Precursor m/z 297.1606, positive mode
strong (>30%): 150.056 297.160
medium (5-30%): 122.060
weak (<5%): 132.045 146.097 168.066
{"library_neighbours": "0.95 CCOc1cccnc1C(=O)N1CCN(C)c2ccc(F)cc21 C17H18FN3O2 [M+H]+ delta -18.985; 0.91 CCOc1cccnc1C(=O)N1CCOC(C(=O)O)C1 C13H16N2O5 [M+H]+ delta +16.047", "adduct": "[M+H]+", "candidate_formulas": "C11H20N8S (+0.5 ppm), C18H20N2O2 (+2.9 ppm), C13H18F2N6 (-9.4 ppm); 23 CHNOPSFCl formulas within 10 ppm", "formula": "C18H20N2O2", "smiles": "CCOc1cccnc1C(=O)N1CCc2cc(C)c(C)cc21", "instrument": "Bruker timsTOF Pro 2", "collision_energy": "20 eV", "ccs": "169.7"}
